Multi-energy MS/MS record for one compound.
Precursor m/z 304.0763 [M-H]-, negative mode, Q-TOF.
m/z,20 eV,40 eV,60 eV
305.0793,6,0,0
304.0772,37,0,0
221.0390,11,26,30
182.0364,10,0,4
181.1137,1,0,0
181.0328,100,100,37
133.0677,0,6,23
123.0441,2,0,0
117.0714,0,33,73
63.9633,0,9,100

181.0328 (C9H9O2S-) is most intense at low collision energy but is overtaken by 63.9633 (O2S-) at high collision energy.
{"fragments": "181.0328 C9H9O2S-; 117.0714 C9H9-; 63.9633 O2S-", "formula": "C14H15N3O3S", "smiles": "O=S(=O)(Nc1noc(C2CC2)n1)c1ccc2c(c1)CCC2"}
